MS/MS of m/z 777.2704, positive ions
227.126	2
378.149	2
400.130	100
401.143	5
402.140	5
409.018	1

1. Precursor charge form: [2M+Na]+
2. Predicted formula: C18H23N3O4S
3. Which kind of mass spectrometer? Bruker timsTOF Pro 2
4. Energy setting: 40 eV
5. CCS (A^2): 262.5
